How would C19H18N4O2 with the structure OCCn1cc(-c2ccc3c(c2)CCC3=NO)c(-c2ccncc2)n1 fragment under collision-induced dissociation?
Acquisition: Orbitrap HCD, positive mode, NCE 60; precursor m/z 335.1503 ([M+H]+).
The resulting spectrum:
large (>30%)	265.1212,317.1402 [C19H17N4O+]
medium (5-30%)	273.1141 [C17H13N4+],290.1174,297.1114,318.1481 [C19H18N4O+]
small (<5%)	264.1136 [C16H14N3O+],287.1300 [C18H15N4+]
